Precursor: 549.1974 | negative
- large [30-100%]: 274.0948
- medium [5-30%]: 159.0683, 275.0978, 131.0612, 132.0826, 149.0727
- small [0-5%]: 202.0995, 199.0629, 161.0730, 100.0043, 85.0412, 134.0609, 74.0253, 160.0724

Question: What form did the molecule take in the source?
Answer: [2M-H]-
Question: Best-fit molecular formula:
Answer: C12H13N5O3
Question: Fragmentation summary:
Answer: 274.0948 C12H12N5O3-, 199.0629 C10H7N4O-, 159.0683 C8H7N4-
Question: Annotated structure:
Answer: Cc1ccc(-c2nnn(CC(=O)NCC(=O)O)n2)cc1
Question: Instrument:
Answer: Bruker timsTOF Pro 2
Question: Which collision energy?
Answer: stepped 20/40/60 eV
Question: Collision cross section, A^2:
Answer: 229.9
